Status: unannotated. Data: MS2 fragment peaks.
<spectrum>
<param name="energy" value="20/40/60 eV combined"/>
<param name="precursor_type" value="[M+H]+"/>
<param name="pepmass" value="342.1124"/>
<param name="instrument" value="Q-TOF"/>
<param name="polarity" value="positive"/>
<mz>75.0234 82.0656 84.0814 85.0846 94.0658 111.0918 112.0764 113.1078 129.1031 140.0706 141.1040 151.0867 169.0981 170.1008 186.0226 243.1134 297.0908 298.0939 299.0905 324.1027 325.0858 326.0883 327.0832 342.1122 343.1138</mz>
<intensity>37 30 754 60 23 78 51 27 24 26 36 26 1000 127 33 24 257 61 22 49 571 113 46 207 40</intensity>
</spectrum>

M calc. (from [M+H]+): 342.1124 - 1.0073 = 341.1051 Da
formula_candidates=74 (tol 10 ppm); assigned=C14H19N3O5S; error=+1.7 ppm; rdbe=7
Sub-formulas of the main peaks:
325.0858 C14H17N2O5S+, loss of ammonia (H3N)
324.1027 C14H18N3O4S+, loss of water (H2O)
297.0908 C13H17N2O4S+, loss of formamide (or NH3 + CO) (CH3NO)
169.0981 C8H13N2O2+, loss of C6H7NO3S
112.0764 C6H10NO+, loss of C8H10N2O4S
111.0918 C6H11N2+, loss of C8H9NO5S
84.0814 C5H10N+, loss of C9H10N2O5S
Spectrum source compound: NS(=O)(=O)c1ccc(OCC(=O)NC2CCCCNC2=O)cc1, C14H19N3O5S.
